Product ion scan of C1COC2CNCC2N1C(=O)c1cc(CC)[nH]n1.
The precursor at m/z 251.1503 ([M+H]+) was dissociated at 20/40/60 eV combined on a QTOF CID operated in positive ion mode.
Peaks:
|Ion m/z|Rel. Int.|label|
|:-:|:-:|:-:|
|108.0329|0.03|C5H4N2O+|
|112.0765|0.06|C6H10NO+|
|123.0562|1.00|C6H7N2O+|
|129.1031|0.07|C6H13N2O+|
|164.0830|0.04|C8H10N3O+|
|166.0982|0.02|C8H12N3O+|
|190.0980|0.10|C10H12N3O+|
|251.1508|0.87|C12H19N4O2+|
